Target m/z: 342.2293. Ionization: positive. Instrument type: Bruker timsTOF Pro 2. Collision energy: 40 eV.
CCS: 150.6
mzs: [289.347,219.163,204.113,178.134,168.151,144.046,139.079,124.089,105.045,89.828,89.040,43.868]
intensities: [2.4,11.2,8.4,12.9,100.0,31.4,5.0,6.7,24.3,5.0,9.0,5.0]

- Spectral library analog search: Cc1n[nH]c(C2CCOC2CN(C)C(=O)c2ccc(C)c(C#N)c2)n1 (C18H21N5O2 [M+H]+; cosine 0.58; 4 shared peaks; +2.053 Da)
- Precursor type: [M+NH4]+
- Molecular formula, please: C19H24N4O
- Major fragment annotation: 178.134 C10H16N3+, 168.151 C9H18N3+, 124.089 C6H10N3+, 105.045 C6H5N2+
- Name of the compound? 2-(1H-indol-3-yl)-N-[1-methyl-3-(3-methylbutyl)-1H-pyrazol-5-yl]acetamide
- Candidate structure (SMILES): CC(C)CCc1cc(NC(=O)Cc2c[nH]c3ccccc23)n(C)n1
